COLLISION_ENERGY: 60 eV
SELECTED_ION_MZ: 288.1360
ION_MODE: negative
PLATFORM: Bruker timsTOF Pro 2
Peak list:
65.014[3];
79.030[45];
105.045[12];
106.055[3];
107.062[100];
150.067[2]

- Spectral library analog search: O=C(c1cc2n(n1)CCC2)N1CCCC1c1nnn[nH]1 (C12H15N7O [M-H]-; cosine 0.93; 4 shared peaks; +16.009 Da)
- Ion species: [M-H]-
- Give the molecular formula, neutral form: C15H19N3O3
- Formula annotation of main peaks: 107.062 C6H7N2-; 106.055 C6H6N2-; 105.045 C6H5N2-; 79.030 C4H3N2-
- Which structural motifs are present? carboxylic acid, amide, pyrazole
- Structure, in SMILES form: C12CCC(C1)C(C(=O)O)C2NC(=O)c1cc2n(n1)CCC2
